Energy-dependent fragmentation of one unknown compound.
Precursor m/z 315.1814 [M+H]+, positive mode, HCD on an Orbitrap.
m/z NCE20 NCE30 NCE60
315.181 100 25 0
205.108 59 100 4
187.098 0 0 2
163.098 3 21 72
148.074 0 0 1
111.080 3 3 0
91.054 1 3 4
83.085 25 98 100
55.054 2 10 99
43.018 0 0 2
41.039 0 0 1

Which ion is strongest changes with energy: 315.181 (C17H23N4O2+) at the low end, 83.085 (C6H11+) at the high end.
Anyone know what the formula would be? C17H22N4O2. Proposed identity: N-[4,6-DIMETHYL-3-(5-METHYL-1,2,4-OXADIAZOL-3-YL)PYRIDIN-2-YL]CYCLOHEXANECARBOXAMIDE. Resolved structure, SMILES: Cc1cc(C)c(-c2noc(C)n2)c(NC(=O)C2CCCCC2)n1.
